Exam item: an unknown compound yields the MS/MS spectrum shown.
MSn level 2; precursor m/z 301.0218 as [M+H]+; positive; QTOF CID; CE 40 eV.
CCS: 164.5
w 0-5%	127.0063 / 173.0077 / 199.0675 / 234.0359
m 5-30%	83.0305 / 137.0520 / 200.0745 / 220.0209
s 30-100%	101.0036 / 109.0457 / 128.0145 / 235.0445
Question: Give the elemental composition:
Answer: C12H10ClFN2O2S
Question: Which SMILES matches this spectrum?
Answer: Cc1cc(S(=O)(=O)Nc2ccc(Cl)cn2)ccc1F
